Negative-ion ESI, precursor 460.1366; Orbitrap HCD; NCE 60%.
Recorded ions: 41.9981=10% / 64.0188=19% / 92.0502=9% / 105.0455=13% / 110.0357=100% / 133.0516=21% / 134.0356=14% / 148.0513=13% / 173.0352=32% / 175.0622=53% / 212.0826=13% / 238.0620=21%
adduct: [M+HCOO]-
neutral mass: 415.1393
candidate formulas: C19H27FNO4PS (+0.4 ppm), C19H19F2N7S (-1.6 ppm), C21H17N7O3 (-2.1 ppm), C16H28F2NO5PS (-2.4 ppm), C13H23F6N3O3S (+4.7 ppm); 82 CHNOPSFCl formulas within 5 ppm
formula: C21H17N7O3
smiles: Cc1c(C(=O)Nc2cccc(C(=O)Nc3ccncc3)c2)cnn1-c1ccc(=O)[nH]n1
